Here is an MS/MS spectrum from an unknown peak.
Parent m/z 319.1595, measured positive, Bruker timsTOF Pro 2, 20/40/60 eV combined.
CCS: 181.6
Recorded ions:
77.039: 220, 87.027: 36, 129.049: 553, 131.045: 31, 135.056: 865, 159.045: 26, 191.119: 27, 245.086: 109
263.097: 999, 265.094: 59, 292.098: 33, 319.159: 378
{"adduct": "[M+H]+", "neutral_mass": "318.1514", "precursor_ion": "C16H23N4OS+", "fragments": "263.097 C12H15N4OS+; 245.086 C12H13N4S+; 135.056 C7H7N2O+; 129.049 C5H9N2S+", "neutral_losses": "C4H8 (butene) to 263.097", "formula": "C16H22N4OS", "rdbe": "8", "groups": "amide, pyrazole, thiazole", "smiles": "N(C(=O)c1cc(C2CC2)n(C(C)(C)C)n1)c1nc(C)c(C)s1"}
